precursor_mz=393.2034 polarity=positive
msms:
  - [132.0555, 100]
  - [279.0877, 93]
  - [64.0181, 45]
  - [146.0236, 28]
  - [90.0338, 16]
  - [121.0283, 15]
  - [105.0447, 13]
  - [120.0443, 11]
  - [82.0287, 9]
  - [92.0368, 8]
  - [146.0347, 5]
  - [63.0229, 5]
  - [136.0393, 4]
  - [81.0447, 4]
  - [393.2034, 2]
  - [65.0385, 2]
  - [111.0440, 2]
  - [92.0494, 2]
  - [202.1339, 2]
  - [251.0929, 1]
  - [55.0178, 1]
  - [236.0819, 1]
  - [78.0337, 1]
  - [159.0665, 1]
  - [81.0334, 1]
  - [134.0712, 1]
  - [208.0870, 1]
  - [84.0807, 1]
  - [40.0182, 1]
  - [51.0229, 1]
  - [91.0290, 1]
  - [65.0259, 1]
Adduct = [M+H]+
Neutral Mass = 392.1961
Formula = C21H24N6O2
Fragments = 279.0877 C15H11N4O2+; 132.0555 C7H6N3+; 64.0181 C4H2N+
Smiles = CCN1CCN(C(=O)c2ccc(NC(=O)c3nc(C)nc4[nH]ccc34)cc2)CC1
Instrument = Orbitrap ID-X, MSn scans merged into one pseudo-MS2
Collision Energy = NCE 20/30/40/60 merged
